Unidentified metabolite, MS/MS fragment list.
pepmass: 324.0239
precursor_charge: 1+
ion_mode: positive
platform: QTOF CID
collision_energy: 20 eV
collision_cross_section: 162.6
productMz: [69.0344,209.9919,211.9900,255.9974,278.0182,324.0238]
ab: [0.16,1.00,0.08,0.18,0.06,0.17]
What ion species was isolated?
[M+H]+
Elemental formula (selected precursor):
C14H15BrNO3+
Losses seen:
CH2O2 (formic acid (or H2O + CO)) to 278.0182
Composition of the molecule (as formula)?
C14H14BrNO3
What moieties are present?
carboxylic acid; amide; benzene ring; aryl bromide
What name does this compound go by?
6-bromo-1-cyclopropanecarbonyl-1,2,3,4-tetrahydroquinoline-4-carboxylic acid
Q: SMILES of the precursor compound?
O=C(O)C1CCN(C(=O)C2CC2)c2ccc(Br)cc21
